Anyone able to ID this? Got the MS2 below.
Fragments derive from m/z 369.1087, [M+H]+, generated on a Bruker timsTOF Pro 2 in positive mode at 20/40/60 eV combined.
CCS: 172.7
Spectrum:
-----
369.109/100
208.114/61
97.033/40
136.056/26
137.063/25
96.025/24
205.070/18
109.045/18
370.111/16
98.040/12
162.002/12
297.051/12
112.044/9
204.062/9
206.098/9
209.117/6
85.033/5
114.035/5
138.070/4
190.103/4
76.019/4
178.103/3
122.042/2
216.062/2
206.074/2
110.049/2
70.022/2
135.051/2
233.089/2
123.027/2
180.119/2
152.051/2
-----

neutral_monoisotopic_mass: 368.1006. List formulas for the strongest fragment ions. 297.051 C13H11F2N2O2S+; 208.114 C12H15FNO+; 206.098 C12H13FNO+; 162.002 C5H5FNO2S+; 136.056 C8H7FN+; 109.045 C7H6F+; 98.040 C5H5FN+; 96.025 C5H3FN+. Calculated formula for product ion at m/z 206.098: C12H13FNO+. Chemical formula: C17H18F2N2O3S. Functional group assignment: sulfonamide; benzene ring; pyridine; morpholine; aryl fluoride. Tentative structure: CC1(C)COC(c2cccc(F)c2)CN1S(=O)(=O)c1cncc(F)c1.
